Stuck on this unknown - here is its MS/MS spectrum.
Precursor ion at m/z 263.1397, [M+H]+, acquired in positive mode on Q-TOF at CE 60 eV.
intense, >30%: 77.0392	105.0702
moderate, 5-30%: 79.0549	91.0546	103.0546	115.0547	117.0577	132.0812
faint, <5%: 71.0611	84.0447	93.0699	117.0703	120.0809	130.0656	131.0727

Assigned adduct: [M+H]+. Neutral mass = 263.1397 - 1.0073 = 262.1324 Da.
formula_candidates=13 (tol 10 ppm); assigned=C14H18N2O3; error=+2.6 ppm; rdbe=7
What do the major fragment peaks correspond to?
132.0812 C9H10N+, loss of C5H9NO3
130.0656 C9H8N+, loss of C5H11NO3
117.0577 C8H7N+, loss of C6H12NO3
115.0547 C9H7+, loss of C5H12N2O3
105.0702 C8H9+, loss of C6H10N2O3
103.0546 C8H7+, loss of C6H12N2O3
91.0546 C7H7+, loss of C7H12N2O3; benzyl/tropylium
79.0549 C6H7+, loss of C8H12N2O3
77.0392 C6H5+, loss of C8H14N2O3; phenyl
Structural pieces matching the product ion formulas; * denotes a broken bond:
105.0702 *C(*)c1ccccc1C
103.0546 *C(*)c1ccccc1C
91.0546 *c1ccccc1C
79.0549 *c1ccccc1*
This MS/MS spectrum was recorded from Cc1ccccc1C1C(=O)NCCN1CCC(=O)O, which has the formula C14H18N2O3.
